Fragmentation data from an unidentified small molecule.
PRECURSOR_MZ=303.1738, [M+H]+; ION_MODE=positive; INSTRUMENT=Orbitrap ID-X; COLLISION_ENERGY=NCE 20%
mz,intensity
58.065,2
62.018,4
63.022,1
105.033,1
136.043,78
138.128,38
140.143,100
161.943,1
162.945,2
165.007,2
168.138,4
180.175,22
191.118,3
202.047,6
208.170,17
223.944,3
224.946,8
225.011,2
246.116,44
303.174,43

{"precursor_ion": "C14H27N2O3S+", "formula": "C14H26N2O3S", "smiles": "CC(C)(NS(C)(=O)=O)C(=O)N1CCC2(CCCC2)CC1", "name": "N-(1-{8-azaspiro[4.5]decan-8-yl}-2-methyl-1-oxopropan-2-yl)methanesulfonamide"}
